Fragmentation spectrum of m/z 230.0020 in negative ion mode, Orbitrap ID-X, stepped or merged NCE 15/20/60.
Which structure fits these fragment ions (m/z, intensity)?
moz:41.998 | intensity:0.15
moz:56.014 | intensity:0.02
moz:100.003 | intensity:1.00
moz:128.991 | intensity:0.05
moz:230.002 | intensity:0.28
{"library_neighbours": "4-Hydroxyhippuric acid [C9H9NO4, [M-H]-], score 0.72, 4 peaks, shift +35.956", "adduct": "[M-H]-", "candidate_formulas": "C7H3F2N3O4 (+0.5 ppm), C4H8Cl2FN5O (+1.2 ppm), C12H6ClNO2 (+2.5 ppm), C9H7ClFNO3 (-2.5 ppm); 10 CHNOPSFCl formulas within 5 ppm", "formula": "C9H7ClFNO3", "fragments": "128.991 C6H3ClF-; 100.003 C3H2NO3-; 41.998 CNO-", "smiles": "O=C(O)CNC(=O)c1c(F)cccc1Cl"}
